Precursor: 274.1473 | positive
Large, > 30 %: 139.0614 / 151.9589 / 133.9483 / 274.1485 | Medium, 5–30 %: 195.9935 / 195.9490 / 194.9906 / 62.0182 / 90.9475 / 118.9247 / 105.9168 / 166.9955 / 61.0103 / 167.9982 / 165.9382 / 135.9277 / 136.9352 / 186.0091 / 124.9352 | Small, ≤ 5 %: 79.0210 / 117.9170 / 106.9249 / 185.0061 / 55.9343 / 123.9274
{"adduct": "[M+H]+", "formula": "C11H17F2N5O", "instrument": "Orbitrap ID-X", "collision_energy": "NCE 30%"}
